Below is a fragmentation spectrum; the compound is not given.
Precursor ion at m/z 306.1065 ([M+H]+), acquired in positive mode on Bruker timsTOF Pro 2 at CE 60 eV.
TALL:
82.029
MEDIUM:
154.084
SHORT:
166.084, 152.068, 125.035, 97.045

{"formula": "C12H14F3N3O3", "rdbe": "6", "groups": "amide; piperidine; pyrimidine; trifluoromethyl", "smiles": "O=C(Cn1ccc(=O)[nH]c1=O)N1CCCC(C(F)(F)F)C1"}
